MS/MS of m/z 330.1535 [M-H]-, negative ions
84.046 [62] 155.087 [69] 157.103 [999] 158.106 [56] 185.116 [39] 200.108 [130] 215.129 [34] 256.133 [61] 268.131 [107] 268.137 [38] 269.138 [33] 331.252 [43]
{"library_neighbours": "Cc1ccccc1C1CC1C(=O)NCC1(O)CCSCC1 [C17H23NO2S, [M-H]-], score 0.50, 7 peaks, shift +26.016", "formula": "C19H25NO2S", "smiles": "O=C(NCC1(O)CCSCC1)C1CC12CCCc1ccccc12", "instrument": "Bruker timsTOF Pro 2", "collision_energy": "40 eV", "ccs": "183.6"}
